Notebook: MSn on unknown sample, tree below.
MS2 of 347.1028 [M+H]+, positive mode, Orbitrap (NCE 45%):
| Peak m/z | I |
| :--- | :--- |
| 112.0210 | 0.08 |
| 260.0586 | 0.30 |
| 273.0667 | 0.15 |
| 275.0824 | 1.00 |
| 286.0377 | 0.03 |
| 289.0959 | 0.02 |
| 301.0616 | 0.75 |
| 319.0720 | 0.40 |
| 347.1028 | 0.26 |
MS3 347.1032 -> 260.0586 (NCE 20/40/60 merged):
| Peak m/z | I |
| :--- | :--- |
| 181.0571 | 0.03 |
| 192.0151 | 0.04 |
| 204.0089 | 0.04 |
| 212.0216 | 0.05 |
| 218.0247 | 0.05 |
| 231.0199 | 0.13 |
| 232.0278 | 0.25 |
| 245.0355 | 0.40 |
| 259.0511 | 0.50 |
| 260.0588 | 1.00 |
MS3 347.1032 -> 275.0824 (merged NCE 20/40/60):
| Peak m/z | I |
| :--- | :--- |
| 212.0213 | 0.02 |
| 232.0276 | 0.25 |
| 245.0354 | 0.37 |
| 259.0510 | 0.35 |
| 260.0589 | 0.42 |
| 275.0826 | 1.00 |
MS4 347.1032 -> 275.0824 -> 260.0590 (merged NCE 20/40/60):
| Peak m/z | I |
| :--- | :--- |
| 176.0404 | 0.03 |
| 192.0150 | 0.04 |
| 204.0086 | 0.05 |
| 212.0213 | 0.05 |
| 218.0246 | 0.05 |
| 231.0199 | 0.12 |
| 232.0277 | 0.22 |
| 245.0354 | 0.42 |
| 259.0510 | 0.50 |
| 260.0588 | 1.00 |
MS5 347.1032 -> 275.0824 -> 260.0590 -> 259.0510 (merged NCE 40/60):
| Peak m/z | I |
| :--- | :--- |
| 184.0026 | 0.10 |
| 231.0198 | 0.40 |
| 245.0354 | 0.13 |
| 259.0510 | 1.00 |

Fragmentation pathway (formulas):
C15H18F3N2O2S+ -(C4H7O2)-> C11H11F3N2S+
C15H18F3N2O2S+ -(C3H4O2)-> C12H14F3N2S+ -(CH3)-> C11H11F3N2S+ -(H)-> C11H10F3N2S+
{"formula": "C15H17F3N2O2S", "smiles": "CCOC(=O)c1sc2nc(C(C)(C)C)cc(C(F)(F)F)c2c1N"}
